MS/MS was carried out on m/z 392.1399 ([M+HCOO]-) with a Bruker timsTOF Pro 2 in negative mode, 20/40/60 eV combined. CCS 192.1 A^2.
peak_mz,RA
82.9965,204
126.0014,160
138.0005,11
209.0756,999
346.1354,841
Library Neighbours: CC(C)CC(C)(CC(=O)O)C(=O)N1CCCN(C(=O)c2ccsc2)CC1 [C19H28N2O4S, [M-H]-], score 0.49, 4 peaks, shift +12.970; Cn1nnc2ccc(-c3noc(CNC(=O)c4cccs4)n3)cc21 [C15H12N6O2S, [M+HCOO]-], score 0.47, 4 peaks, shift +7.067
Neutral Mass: 347.1416
Candidate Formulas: C16H21N5O2S (+0.3 ppm), C8H23ClFN9OS (-0.5 ppm), C15H26ClN3O2S (-5.0 ppm); 61 CHNOPSFCl formulas within 10 ppm
Formula: C16H21N5O2S
Smiles: O=C(NCCn1ccnc1)N1CCCN(C(=O)c2ccsc2)CC1
